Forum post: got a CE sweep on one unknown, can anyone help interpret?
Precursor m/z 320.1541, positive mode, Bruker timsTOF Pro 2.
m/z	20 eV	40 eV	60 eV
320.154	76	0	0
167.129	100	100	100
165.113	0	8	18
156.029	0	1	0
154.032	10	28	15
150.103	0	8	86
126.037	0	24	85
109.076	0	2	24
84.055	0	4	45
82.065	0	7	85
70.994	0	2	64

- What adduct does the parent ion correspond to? [M+H]+
- What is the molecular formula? C15H21N5OS
- Structure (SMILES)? CCc1nc(CC(=O)N2CCC(c3nncn3C)CC2)cs1
